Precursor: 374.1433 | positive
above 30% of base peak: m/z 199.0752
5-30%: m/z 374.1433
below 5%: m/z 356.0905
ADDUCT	[M+H]+
FORMULA	C20H23NO4S
FRAGMENTS	199.0752 C13H11O2+
SMILES	CCOc1ccc2ccccc2c1C(=O)N1CCC(SCC(=O)OC)C1
INSTRUMENT	Orbitrap ID-X
COLLISION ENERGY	NCE 15%
